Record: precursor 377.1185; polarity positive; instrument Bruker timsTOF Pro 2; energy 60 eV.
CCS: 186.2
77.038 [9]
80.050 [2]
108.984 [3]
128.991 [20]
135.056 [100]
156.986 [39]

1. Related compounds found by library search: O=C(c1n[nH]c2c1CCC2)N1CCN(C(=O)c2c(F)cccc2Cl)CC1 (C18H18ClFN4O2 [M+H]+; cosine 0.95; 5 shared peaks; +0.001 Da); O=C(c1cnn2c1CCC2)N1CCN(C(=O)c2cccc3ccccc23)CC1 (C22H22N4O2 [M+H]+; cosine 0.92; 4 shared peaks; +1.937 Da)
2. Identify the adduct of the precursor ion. [M+H]+
3. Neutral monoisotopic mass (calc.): 376.1102
4. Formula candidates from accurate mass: C15H27ClF2O2S2 (+0.8 ppm), C16H17FN6O2S (-1.5 ppm), C18H18ClFN4O2 (+2.6 ppm), C12H20ClF3N4O4 (-3.4 ppm), C13H18F2N6O3S (-4.5 ppm); 135 CHNOPSFCl formulas within 10 ppm
5. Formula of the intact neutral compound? C18H18ClFN4O2
6. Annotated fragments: 156.986 C7H3ClFO+, 135.056 C7H7N2O+, 128.991 C6H3ClF+, 108.984 C6H2Cl+, 77.038 C6H5+
7. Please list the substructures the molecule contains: amide, benzene ring, piperazine, pyrazole, aryl fluoride, aryl chloride
8. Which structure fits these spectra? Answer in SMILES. O=C(c1ccc(F)cc1Cl)N1CCN(C(=O)c2n[nH]c3c2CCC3)CC1
